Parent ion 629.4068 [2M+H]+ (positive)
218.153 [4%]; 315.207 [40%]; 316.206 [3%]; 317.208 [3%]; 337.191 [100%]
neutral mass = 314.1994
formula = C19H26N2O2
fragments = 315.207 C19H27N2O2+; 218.153 C14H20NO+
groups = amide; benzene ring
smiles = Cc1noc(C)c1C(C)(C)C(=O)NC(C)CCc1ccccc1
instrument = Bruker timsTOF Pro 2
collision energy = stepped 20/40/60 eV
ccs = 242.1
